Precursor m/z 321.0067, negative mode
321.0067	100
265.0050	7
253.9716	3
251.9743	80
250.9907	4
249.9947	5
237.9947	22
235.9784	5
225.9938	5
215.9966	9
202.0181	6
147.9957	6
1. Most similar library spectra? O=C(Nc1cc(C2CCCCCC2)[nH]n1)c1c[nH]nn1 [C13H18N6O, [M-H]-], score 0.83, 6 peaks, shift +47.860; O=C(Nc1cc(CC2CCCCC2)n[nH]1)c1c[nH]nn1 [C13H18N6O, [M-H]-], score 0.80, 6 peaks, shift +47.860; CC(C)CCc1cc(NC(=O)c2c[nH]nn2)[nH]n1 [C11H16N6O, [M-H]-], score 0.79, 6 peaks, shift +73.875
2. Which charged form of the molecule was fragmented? [M-H]-
3. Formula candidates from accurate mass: C8H17ClFN2O2PS2 (-0.6 ppm), C12H8Cl2N6O (+1.0 ppm), C11H7F4N2O3P (+2.9 ppm), C13H3ClN8O (+6.7 ppm), C15H3F5N2O (-8.0 ppm); 99 CHNOPSFCl formulas within 10 ppm
4. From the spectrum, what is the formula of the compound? C12H8Cl2N6O
5. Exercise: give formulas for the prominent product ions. 251.9743 C10H4Cl2N3O-, 237.9947 C10H6Cl2N3-, 235.9784 C10H4Cl2N3-, 225.9938 C9H6Cl2N3-, 215.9966 C10H3ClN3O-, 202.0181 C10H5ClN3-
6. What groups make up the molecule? amide; benzene ring; pyrazole; aryl chloride
7. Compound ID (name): N-[5-(3,5-dichlorophenyl)-1H-pyrazol-3-yl]-1H-1,2,3-triazole-4-carboxamide
8. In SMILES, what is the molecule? O=C(Nc1cc(-c2cc(Cl)cc(Cl)c2)[nH]n1)c1c[nH]nn1
9. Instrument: Bruker timsTOF Pro 2
10. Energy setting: stepped 20/40/60 eV
11. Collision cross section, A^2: 172.9
